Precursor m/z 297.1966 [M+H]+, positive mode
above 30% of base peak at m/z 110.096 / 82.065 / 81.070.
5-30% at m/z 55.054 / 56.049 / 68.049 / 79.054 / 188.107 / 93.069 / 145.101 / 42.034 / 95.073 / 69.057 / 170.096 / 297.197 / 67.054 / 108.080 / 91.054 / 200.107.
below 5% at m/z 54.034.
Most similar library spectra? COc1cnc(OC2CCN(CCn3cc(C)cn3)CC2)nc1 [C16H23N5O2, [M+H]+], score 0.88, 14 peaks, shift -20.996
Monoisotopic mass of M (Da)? 296.1889
Which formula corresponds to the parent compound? C19H24N2O
Structural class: Isoquinolines and derivatives / Isoquinolones and derivatives
Identify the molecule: Palonosetron
Structure, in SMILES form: O=C1c2cccc3c2C(CCC3)CN1C1CN2CCC1CC2
MS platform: Orbitrap ID-X
Energy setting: 60% (normalized)
